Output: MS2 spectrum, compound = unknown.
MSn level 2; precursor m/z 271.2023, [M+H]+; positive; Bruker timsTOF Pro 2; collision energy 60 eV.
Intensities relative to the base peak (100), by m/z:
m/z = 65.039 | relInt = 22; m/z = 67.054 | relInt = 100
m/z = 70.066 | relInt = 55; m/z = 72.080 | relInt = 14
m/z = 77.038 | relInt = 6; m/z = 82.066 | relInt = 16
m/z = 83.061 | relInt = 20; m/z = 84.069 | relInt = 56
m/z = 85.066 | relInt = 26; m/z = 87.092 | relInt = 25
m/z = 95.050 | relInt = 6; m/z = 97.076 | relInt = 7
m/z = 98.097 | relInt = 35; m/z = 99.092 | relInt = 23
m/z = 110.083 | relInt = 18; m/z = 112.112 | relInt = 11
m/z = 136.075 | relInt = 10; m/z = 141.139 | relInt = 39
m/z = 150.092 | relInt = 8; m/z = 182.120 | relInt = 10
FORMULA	C14H26N2O3
SMILES	CCC(O)CN1CCN(C(=O)C2CCOCC2)CC1
